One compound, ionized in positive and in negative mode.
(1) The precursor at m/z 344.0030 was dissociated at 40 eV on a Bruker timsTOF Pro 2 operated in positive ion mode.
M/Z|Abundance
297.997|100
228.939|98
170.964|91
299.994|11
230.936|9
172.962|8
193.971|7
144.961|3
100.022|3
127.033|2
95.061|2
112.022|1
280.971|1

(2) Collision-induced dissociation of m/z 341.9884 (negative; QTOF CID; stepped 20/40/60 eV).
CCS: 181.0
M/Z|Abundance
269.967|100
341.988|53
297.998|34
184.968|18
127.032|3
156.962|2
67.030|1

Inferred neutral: 342.9957 from 344.0030 as [M+H]+, 342.9957 from 341.9884 as [M-H]-
1. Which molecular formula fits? C13H11Cl2N3O2S
2. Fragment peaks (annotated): from the [M+H]+ precursor, 297.997 C12H10Cl2N3S+; 228.939 C8H3Cl2N2S+; 144.961 C6H3Cl2+
3. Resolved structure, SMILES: O=C(O)C1CCCN1c1nnc(-c2cc(Cl)cc(Cl)c2)s1
